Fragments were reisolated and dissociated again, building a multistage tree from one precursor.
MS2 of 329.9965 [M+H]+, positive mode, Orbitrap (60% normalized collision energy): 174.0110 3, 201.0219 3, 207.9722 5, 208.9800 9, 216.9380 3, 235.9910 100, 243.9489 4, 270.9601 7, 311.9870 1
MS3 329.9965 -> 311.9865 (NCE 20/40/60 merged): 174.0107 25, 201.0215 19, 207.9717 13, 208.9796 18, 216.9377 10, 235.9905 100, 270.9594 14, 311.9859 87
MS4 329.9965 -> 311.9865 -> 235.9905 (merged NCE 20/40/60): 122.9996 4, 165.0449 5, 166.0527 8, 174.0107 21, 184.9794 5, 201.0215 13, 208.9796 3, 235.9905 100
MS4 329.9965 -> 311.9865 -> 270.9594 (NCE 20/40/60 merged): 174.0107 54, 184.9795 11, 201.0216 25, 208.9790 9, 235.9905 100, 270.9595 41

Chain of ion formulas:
C13H11Cl3N3O+ -(H2O)-> C13H9Cl3N3+ -(C2H3ClN)-> C11H6Cl2N2+
C13H11Cl3N3O+ -(H2O)-> C13H9Cl3N3+ -(C2H3N)-> C11H6Cl3N2+
FORMULA: C13H10Cl3N3O
SMILES: CNC(=O)c1ccc(-c2cc(Cl)cc(Cl)c2Cl)c(N)n1
